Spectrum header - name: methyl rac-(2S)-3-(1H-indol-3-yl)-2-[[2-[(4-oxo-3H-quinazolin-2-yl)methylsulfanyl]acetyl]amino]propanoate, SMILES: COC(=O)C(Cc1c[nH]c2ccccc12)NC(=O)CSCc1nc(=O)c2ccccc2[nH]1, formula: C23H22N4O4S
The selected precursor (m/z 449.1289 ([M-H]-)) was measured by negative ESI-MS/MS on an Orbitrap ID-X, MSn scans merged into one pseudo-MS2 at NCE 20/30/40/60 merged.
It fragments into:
40.019;11 (C2H2N-) | 41.998;14 (CNO-) | 65.998;4 (C3NO-) | 91.030;7 | 116.050;3 (C8H6N-) |
117.045;3 (C7H5N2-) | 141.045;4 | 159.055;100 | 167.061;5 | 171.056;6 |
183.055;2 | 189.012;8 (C9H5N2OS-) | 190.020;3 | 210.066;6 | 254.056;3 |
255.076;8 | 286.082;8 | 415.139;2
